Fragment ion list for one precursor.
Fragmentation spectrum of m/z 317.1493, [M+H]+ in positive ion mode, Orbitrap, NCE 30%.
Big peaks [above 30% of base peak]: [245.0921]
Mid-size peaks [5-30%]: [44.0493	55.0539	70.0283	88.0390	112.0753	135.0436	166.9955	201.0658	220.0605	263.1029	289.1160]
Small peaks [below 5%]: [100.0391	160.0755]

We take [M+H]+, so the intact neutral weighs 317.1493 - 1.0073 = 316.1420 Da.
Considering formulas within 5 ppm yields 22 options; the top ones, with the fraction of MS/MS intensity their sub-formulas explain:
C17H20N2O4 -0.9 ppm, 93%
C8H22FN6O4P -1.2 ppm, 85%
C12H21ClN6O2 +1.8 ppm, 88%
C10H20N8O2S -3.1 ppm, 93%
C10H17FN8O3 +4.0 ppm, 88%
Result: C17H20N2O4 (-0.9 ppm, RDBE 9). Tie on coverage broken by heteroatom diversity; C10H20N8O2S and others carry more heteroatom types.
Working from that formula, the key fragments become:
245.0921 C13H13N2O3+, loss of C4H8O
201.0658 C11H9N2O2+, loss of C6H12O2
112.0753 C6H10NO+, loss of C11H11NO3
88.0390 C3H6NO2+, loss of C14H15NO2
70.0283 C3H4NO+, loss of C14H17NO3
55.0539 C4H7+, loss of C13H14N2O4
44.0493 C2H6N+, loss of C15H15NO4
Annotated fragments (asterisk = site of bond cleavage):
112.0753 *N1CCOCCC1C
55.0539 *CCC(*)C
The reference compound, c1ccc(-c2cc(C(=O)N3CCOCCC3C)no2)c(OC)c1, has the formula C17H20N2O4.
